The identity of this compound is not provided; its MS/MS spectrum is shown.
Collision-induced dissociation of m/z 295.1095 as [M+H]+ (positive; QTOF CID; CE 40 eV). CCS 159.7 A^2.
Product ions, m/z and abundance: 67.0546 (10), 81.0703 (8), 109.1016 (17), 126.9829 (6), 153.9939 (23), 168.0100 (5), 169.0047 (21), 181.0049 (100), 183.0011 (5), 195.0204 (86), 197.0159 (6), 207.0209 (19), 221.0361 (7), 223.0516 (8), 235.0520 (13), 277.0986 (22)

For [M+H]+ the neutral molecule weighs 295.1095 - 1.0073 = 294.1022.
Accurate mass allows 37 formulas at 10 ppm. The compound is C12H17F3N2OS (+2.9 ppm, 4 rings plus double bonds).
Explaining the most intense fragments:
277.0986 C12H16F3N2S+, loss of water (H2O)
207.0209 C7H6F3N2S+, loss of C5H12O
195.0204 C6H6F3N2S+, loss of C6H12O
181.0049 C5H4F3N2S+, loss of C7H14O
169.0047 C4H4F3N2S+, loss of C8H14O
153.9939 C4H3F3NS+, loss of C8H15NO
109.1016 C8H13+, loss of C4H5F3N2OS
Which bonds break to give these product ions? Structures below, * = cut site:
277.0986 *C1CCN(c2ncc(C(F)(F)F)s2)CC(C)(C)C1
207.0209 *CCN(C*)c1ncc(C(F)(F)F)s1
169.0047 *N(*)c1ncc(C(F)(F)F)s1
153.9939 *c1ncc(C(F)(F)F)s1
The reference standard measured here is 6,6-dimethyl-1-[5-(trifluoromethyl)-1,3-thiazol-2-yl]azepan-4-ol, C12H17F3N2OS, CC1(C)CC(O)CCN(c2ncc(C(F)(F)F)s2)C1.
